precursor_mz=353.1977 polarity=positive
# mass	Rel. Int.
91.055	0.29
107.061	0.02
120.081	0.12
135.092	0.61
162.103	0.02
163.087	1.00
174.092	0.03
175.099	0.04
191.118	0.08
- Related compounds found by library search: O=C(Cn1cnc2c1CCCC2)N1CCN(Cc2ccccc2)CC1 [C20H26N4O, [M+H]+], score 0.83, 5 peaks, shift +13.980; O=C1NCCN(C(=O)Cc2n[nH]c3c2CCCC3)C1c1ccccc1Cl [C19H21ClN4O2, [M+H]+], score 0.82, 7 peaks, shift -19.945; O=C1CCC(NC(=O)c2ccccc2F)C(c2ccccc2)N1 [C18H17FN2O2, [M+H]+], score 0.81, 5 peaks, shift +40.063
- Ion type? [M+H]+
- Write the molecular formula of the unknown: C20H24N4O2
- Precursor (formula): C20H25N4O2+
- What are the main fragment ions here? 191.118 C11H15N2O+; 175.099 C9H11N4+; 174.092 C11H12NO+; 163.087 C9H11N2O+; 135.092 C8H11N2+; 120.081 C8H10N+; 91.055 C7H7+
- Structure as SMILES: O=C(Cc1n[nH]c2c1CCCC2)NC1CCN(Cc2ccccc2)C1=O
- Which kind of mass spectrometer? Bruker timsTOF Pro 2
- CE: 40 eV
- Collision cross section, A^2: 190.1
